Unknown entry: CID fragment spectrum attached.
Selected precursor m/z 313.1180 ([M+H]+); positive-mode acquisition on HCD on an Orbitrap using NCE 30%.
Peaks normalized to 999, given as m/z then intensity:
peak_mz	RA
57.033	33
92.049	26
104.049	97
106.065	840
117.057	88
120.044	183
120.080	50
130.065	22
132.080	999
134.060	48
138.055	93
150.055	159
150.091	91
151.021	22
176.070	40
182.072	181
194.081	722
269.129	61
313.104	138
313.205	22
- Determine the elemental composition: C17H16N2O4
- Functional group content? carbamate, benzene ring
- Proper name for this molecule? (2-oxo-3-phenyl-1,3-oxazolidin-5-yl)methyl phenylcarbamate
- Proposed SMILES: O=C(Nc1ccccc1)OCC1CN(c2ccccc2)C(=O)O1
